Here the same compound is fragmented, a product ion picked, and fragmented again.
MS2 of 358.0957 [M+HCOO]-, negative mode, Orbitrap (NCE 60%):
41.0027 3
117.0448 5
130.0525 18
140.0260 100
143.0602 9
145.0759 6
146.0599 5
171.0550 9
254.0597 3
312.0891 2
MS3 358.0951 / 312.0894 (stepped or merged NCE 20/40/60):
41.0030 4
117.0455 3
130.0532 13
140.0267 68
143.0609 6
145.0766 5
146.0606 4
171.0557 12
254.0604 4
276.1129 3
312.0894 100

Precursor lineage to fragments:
C18H17ClN3O3-, minus CH2O2 gives C17H15ClN3O-
Which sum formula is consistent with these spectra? C17H16ClN3O
Assigned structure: Cc1ccc(NC(=O)CCc2ccc3nc[nH]c3c2)cc1Cl
Name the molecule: 3-(1H-1,3-BENZODIAZOL-5-YL)-N-(3-CHLORO-4-METHYLPHENYL)PROPANAMIDE
